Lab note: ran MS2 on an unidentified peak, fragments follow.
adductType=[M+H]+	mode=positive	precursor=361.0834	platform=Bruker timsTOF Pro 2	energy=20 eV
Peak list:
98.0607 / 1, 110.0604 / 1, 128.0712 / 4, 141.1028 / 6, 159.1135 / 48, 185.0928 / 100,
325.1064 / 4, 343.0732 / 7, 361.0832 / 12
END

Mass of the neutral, [M+H]+ basis: 361.0834 - 1.0073 = 360.0761 Da
Filtering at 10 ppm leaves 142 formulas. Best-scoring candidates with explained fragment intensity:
C9H15ClF2N6O5 +0.2 ppm, 100%
C11H21ClN2O7S +0.9 ppm, 100%
C14H18Cl2N4O3 +1.5 ppm, 100%
C11H19Cl2FN4O4 -1.7 ppm, 100%
Tie-break: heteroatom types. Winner C14H18Cl2N4O3 (+1.5 ppm, RDBE 7); runner-up C9H15ClF2N6O5 needs more element kinds.
Product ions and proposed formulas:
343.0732 C14H17Cl2N4O2+, loss of water (H2O)
325.1064 C14H18ClN4O3+, loss of hydrogen chloride (ClH)
185.0928 C8H13N2O3+, loss of C6H6Cl2N2
159.1135 C7H15N2O2+, loss of C7H4Cl2N2O
141.1028 C7H13N2O+, loss of C7H6Cl2N2O2
128.0712 C6H10NO2+, loss of C8H9Cl2N3O
Output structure CNC(=O)CC1CN(C(=O)NCc2c(Cl)cncc2Cl)CC1O, formula C14H18Cl2N4O3.
A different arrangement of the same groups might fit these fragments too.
